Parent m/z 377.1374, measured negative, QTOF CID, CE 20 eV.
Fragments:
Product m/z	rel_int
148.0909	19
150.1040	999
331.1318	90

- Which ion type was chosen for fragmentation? [M+HCOO]-
- Neutral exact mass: 332.1404
- Candidate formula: C17H21ClN4O
- Candidate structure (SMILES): C1CC(c2ccn[nH]2)CCN1C(=O)NCc1cc(Cl)ccc1C
- What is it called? N-[(5-chloro-2-methylphenyl)methyl]-4-(1H-pyrazol-5-yl)piperidine-1-carboxamide
